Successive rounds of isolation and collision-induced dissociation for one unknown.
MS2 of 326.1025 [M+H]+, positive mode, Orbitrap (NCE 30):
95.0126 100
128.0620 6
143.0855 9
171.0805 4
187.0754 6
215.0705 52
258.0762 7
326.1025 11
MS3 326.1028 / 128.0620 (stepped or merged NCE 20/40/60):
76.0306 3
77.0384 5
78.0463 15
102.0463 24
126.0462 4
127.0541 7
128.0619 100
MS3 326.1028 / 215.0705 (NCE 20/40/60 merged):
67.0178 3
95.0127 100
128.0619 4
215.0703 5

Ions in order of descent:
C18H16NO5+, minus C5H5NO2 gives C13H11O3+
What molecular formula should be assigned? C18H15NO5. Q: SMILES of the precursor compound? O=C(NCCc1ccc(OC(=O)c2ccco2)cc1)c1ccco1.
